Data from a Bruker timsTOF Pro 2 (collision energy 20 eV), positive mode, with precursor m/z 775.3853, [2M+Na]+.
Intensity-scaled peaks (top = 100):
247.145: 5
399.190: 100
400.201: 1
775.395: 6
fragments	399.190 C20H28N2NaO5+
formula	C20H28N2O5
rdbe	8
smiles	COc1ccc(C(NC(=O)C2CCCN(C(=O)C(C)(C)C)C2)C(=O)O)cc1
